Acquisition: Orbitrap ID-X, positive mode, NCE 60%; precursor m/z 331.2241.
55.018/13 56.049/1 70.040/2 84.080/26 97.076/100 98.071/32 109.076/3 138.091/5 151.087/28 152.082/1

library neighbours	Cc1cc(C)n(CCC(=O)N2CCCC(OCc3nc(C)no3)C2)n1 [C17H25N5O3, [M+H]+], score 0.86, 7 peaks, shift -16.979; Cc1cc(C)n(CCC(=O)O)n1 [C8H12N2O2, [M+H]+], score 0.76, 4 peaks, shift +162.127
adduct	[M+H]+
neutral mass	330.2168
candidate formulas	C17H26N6O (0.0 ppm), C12H26F4N6 (+4.0 ppm), C16H30N2O5 (+4.1 ppm), C16H30F4O2 (-4.1 ppm), C15H31N4O2P (-5.0 ppm); 10 CHNOPSFCl formulas within 5 ppm
formula	C17H26N6O
fragments	151.087 C8H11N2O+; 98.071 C4H8N3+; 97.076 C5H9N2+
diagnostic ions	84.080 = tetrahydropyridinium (piperidine type)
name	3-(3,5-DIMETHYL-1H-PYRAZOL-1-YL)-1-[2-(4-ETHYL-4H-1,2,4-TRIAZOL-3-YL)PIPERIDIN-1-YL]PROPAN-1-ONE
smiles	O=C(CCn1nc(C)cc1C)N1CCCCC1c1nncn1CC
